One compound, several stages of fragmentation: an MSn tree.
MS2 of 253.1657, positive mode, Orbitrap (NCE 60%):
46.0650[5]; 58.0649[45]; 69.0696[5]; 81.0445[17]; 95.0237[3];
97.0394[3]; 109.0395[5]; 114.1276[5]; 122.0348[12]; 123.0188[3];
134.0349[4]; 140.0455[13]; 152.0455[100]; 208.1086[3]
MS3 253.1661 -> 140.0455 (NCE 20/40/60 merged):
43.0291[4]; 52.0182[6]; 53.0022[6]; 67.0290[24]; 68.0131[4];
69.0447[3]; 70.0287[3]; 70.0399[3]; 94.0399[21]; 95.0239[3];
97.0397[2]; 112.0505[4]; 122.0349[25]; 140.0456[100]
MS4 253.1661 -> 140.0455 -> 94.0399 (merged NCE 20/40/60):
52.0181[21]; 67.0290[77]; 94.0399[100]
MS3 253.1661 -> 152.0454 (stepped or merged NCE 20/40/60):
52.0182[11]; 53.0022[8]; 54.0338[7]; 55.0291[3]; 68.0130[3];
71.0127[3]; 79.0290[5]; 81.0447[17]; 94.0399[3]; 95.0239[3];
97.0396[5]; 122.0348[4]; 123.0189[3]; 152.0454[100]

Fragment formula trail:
C12H21N4O2+ -(C7H15N)-> C5H6N3O2+ -(CH2O2)-> C4H4N3+
C12H21N4O2+ -(C6H15N)-> C6H6N3O2+
Question: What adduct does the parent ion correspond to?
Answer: [M+H]+
Question: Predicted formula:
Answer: C12H20N4O2
Question: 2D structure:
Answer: CN(C)CC(C)(C)CNc1ncc(C(=O)O)cn1
